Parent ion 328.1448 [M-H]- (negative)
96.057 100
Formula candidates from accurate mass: C13H23N5O3S (-0.3 ppm), C13H29ClNO4P (-0.6 ppm), C19H24NO2P (-7.3 ppm), C13H23F4N3S (-8.5 ppm); 40 CHNOPSFCl formulas within 10 ppm. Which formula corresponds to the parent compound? C13H23N5O3S. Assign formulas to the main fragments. 96.057 C4H6N3-. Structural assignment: CS(=O)(=O)NCCC(=O)N1CCCC(n2nc(C)nc2C)C1. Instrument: Bruker timsTOF Pro 2. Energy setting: 40 eV. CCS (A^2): 175.3.
